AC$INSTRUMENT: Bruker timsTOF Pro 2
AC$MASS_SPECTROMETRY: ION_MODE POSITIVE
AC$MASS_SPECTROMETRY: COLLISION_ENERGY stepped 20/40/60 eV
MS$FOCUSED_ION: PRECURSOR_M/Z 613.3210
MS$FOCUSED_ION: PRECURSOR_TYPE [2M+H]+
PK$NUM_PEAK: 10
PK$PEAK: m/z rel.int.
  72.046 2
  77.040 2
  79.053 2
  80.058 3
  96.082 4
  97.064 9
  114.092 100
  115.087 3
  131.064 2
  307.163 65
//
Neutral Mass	306.1555
Precursor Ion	C28H43F6N4O4+
Formula	C14H21F3N2O2
Rdbe	4
Smiles	C1(NC(=O)NC2CCCC(C(F)(F)F)C2)CC2CCC1O2
Name	3-{7-oxabicyclo[2.2.1]heptan-2-yl}-1-[3-(trifluoromethyl)cyclohexyl]urea
